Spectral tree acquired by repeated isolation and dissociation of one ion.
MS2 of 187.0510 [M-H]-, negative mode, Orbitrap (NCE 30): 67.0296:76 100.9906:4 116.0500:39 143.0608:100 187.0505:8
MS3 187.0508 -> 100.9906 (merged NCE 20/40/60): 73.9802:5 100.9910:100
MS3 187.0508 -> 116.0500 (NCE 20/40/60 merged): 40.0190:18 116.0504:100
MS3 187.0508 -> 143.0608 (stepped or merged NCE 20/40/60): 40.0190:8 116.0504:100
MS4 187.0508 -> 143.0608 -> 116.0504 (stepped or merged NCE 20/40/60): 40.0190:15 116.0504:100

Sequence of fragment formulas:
C10H7N2O2- -(CO2)-> C9H7N2- -(CHN)-> C8H6N-
1. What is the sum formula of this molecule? C10H8N2O2
2. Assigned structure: OC(=O)c1cccc(-n2cccn2)c1
3. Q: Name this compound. 3-(1H-pyrazol-1-yl)benzoic acid
